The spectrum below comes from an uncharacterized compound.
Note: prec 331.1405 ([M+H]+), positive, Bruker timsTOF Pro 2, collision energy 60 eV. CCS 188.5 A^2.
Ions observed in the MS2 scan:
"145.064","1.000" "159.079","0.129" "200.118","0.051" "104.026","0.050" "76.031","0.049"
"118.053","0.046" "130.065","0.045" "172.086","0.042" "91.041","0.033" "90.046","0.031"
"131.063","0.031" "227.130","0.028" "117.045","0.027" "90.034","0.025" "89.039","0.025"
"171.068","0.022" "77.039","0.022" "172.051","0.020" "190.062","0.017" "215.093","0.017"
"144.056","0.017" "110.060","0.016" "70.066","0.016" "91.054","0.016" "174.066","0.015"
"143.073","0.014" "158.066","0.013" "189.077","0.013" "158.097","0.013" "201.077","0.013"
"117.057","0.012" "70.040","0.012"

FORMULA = C16H18N4O4
GROUPS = carboxylic acid; amide; methoxy; benzene ring; pyrrolidine
SMILES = COCC1(C(=O)O)CCCN1C(=O)c1ccc(-n2cnnc2)cc1
NAME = 2-(methoxymethyl)-1-[4-(4H-1,2,4-triazol-4-yl)benzoyl]pyrrolidine-2-carboxylic acid
